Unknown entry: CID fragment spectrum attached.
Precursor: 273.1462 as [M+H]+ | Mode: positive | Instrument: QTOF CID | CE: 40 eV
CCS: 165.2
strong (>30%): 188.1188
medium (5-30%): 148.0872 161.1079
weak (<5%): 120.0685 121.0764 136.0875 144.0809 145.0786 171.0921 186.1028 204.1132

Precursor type [M+H]+; M(neutral) = 273.1462 - 1.0073 = 272.1389 Da.
Formula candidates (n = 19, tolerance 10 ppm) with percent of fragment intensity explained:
C13H16N6O +1.3 ppm, 99%
C10H17FN6O2 -2.9 ppm, 97%
C8H16F4N6 +6.1 ppm, 86%
C17H20O3 -8.5 ppm, 88%
Most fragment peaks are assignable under C13H16N6O, so it is kept (+1.3 ppm, RDBE 9).
Main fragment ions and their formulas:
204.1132 C11H14N3O+, loss of C2H3N3
188.1188 C11H14N3+, loss of C2H3N3O
186.1028 C11H12N3+, loss of C2H5N3O
171.0921 C11H11N2+, loss of C2H6N4O
148.0872 C8H10N3+, loss of C5H7N3O
Substructure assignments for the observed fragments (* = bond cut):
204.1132 *C1CN(c2cc(C3CC3)ncn2)CC1O
188.1188 *C1CN(c2cc(C3CC3)ncn2)CC1*
186.1028 *C1CN(c2cc(C3CC3)ncn2)CC1*
So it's OC1CN(c2cc(C3CC3)ncn2)CC1n1ccnn1, which fits C13H16N6O.
